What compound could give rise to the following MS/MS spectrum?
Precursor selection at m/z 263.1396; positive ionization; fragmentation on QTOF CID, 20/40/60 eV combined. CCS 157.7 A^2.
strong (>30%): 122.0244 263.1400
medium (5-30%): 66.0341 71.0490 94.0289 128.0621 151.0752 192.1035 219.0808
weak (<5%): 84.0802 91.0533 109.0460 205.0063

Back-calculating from [M+H-H2O]+, 263.1396 + 17.0033 yields a neutral mass of 280.1429 Da.
Mass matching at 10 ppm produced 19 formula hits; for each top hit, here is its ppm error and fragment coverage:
C14H20N2O4 +2.1 ppm, 92%
C9H21ClN6O2 +5.1 ppm, 69%
C8H21N6O3P +5.8 ppm, 53%
Fragment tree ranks C14H20N2O4 first (+2.1 ppm, RDBE 6).
Given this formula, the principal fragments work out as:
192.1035 C11H14NO2+, loss of C3H5NO
151.0752 C9H11O2+, loss of C5H8N2O
122.0244 C6H4NO2+, loss of C8H15NO
94.0289 C5H4NO+, loss of C9H15NO2
84.0802 C5H10N+, loss of C9H9NO3
71.0490 C4H7O+, loss of C10H12N2O2
66.0341 C4H4N+, loss of C10H15NO3
Fragmentation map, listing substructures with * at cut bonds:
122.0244 *C(=O)c1ccc(O)nc1
94.0289 *c1ccc(O)nc1
It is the C14H20N2O4 compound drawn as COCC1CN(C(=O)c2ccc(O)nc2)CC(C)(C)O1.
